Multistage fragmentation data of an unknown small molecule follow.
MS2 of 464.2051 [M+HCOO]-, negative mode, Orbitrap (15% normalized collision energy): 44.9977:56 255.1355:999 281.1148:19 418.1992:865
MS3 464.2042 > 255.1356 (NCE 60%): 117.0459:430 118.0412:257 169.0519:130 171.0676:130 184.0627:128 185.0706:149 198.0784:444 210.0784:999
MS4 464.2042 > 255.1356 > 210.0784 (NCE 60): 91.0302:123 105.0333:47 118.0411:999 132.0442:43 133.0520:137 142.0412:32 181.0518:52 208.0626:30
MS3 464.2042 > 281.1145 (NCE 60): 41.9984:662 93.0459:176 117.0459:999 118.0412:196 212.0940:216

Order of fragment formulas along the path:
C23H26N7O4- -(C9H13NO3)-> C14H13N6O-
Formula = C22H25N7O2
Smiles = CCOc1ccccc1NC(=O)N1CCN(c2ccc(Nc3cccnc3)nn2)CC1
